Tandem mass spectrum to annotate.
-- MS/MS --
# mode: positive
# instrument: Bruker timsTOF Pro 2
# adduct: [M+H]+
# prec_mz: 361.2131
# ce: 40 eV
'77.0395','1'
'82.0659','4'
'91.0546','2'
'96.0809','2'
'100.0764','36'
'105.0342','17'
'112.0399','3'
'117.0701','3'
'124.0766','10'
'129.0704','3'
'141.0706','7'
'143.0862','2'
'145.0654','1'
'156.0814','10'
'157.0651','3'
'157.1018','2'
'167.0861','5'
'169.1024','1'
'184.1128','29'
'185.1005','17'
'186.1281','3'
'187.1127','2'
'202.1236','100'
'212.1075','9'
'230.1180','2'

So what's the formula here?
C20H28N2O4
Translate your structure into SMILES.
C1CCN(C(=O)NCC2CCC(CO)O2)C2CC(c3ccccc3)OC12
